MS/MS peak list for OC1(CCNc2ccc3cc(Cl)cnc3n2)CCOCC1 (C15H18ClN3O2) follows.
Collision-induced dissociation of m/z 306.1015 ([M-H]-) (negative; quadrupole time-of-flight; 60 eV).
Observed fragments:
151.006 280
178.019 999
180.010 51
Ion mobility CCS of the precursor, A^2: 174.9
